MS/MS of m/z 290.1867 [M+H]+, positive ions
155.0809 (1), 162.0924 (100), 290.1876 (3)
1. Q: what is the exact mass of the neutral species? 289.1790
2. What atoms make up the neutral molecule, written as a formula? C16H23N3O2
3. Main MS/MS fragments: 162.0924 C10H12NO+
4. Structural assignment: Cc1cc(C(=O)N2CCC(CC(N)=O)C2)c(C)n1C1CC1
5. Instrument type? Bruker timsTOF Pro 2
6. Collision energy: 20 eV
7. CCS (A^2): 168.8
